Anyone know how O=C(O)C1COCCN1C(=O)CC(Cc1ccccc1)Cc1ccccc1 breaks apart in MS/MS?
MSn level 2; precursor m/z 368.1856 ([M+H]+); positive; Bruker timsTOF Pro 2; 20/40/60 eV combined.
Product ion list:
s > 30 %: 237.128 [C17H17O+] 145.066 [C10H9O+] 132.067 [C5H10NO3+] 91.055 [C7H7+] | m 5–30 %: 368.187 [C22H26NO4+] 219.118 [C17H15+] 131.086 [C10H11+] 127.055 [C10H7+] 117.070 [C9H9+] 86.060 [C4H8NO+] | w ≤ 5 %: 204.094 191.086 129.070 [C10H9+] 115.055 [C9H7+] 105.070 [C8H9+]
Ion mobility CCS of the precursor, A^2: 181.9
